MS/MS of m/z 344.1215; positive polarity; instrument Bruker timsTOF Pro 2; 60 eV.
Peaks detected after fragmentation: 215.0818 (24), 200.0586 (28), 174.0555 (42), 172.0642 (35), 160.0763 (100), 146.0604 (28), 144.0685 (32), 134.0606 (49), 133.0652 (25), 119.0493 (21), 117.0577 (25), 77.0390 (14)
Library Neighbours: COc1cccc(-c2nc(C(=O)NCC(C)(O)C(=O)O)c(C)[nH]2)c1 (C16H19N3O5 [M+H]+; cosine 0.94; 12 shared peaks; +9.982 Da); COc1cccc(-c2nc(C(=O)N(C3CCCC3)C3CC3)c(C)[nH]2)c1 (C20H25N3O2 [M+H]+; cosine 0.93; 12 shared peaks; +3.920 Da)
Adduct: [M+H]+
Neutral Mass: 343.1132
Candidate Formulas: C18H15F2N3O2 (+2.9 ppm), C11H12F3N9O (+7.4 ppm), C10H23Cl2N7S (+8.6 ppm), C24H13N3 (+9.5 ppm); 70 CHNOPSFCl formulas within 10 ppm
Formula: C18H15F2N3O2
Smiles: COc1cccc(-c2nc(C(=O)Nc3ccc(F)cc3F)c(C)[nH]2)c1
